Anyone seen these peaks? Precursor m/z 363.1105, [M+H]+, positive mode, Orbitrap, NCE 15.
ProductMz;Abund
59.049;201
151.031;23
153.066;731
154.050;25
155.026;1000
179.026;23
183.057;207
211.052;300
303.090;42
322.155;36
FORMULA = C18H19ClN2O4
SMILES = CCC(NC(=O)c1cc(C2CC2)on1)(C(=O)OC)c1ccc(Cl)cc1
